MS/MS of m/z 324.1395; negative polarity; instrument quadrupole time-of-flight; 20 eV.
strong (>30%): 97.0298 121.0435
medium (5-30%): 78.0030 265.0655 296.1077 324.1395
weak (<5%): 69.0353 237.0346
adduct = [M-H]-
formula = C15H23N3O3S
fragments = 296.1077 C13H18N3O3S-; 121.0435 C3H9N2OS-; 97.0298 C5H5O2-
smiles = CN(C)S(C)(=O)=NCc1ccc(NC(=O)C2(O)CCC2)cc1
